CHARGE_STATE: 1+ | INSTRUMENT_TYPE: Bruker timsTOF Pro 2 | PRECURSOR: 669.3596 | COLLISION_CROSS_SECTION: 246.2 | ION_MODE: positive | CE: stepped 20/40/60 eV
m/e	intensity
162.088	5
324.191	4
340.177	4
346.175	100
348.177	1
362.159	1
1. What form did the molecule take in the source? [2M+Na]+
2. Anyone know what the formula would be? C16H25N3O4
3. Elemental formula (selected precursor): C32H50N6NaO8+
4. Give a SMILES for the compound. CC(C)c1noc(CCC(=O)N2CCCCC2CCC(=O)O)n1
5. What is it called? 3-(1-{3-[3-(propan-2-yl)-1,2,4-oxadiazol-5-yl]propanoyl}piperidin-2-yl)propanoic acid
